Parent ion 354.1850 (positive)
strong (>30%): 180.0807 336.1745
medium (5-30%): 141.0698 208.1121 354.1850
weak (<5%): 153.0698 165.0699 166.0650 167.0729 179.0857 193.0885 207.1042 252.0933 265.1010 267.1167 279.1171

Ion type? [M+H]+. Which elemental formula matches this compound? C25H23NO. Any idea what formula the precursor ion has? C25H24NO+. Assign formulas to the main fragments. 336.1745 C25H22N+, 208.1121 C15H14N+, 180.0807 C13H10N+, 167.0729 C12H9N+, 141.0698 C11H9+. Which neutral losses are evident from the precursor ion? H2O (water) to 336.1745. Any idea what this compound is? (R)-DI-2-NAPHTHYLPROLINOL. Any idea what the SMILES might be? OC(c1ccc2ccccc2c1)(c1ccc2ccccc2c1)C1CCCN1. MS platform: Orbitrap ID-X. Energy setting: NCE 15/20/60 merged.
